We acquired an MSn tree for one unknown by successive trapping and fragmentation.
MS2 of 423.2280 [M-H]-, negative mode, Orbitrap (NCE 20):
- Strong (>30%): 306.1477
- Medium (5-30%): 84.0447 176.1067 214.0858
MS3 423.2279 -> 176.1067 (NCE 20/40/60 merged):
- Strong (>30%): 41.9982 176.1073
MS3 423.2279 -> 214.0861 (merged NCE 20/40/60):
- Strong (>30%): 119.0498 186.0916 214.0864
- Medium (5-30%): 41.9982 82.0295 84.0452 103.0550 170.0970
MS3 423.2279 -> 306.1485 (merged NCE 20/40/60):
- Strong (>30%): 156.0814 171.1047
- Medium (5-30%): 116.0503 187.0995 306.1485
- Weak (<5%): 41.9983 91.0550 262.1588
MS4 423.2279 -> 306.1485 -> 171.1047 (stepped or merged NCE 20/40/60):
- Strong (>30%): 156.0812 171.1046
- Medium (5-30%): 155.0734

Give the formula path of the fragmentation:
C25H31N2O4- -(C12H19NO2)-> C13H12NO2-
C25H31N2O4- -(C5H11NO2)-> C20H20NO2- -(C8H7O2)-> C12H13N-
{"formula": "C25H32N2O4", "smiles": "COC(=O)CCCNC(=O)C(Cc1ccccc1)NC(=O)c1ccc(C(C)(C)C)cc1"}
